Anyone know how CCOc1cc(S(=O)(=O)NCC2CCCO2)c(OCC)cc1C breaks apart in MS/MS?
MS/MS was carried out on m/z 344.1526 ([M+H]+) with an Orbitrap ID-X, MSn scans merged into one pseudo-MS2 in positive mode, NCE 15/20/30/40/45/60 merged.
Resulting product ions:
67.0541 34
84.0806 20
95.0491 32
123.0440 83
124.0518 100
151.0753 41
152.0832 54
171.0110 16
180.1145 78
199.0423 12
213.0772 44
344.1506 24
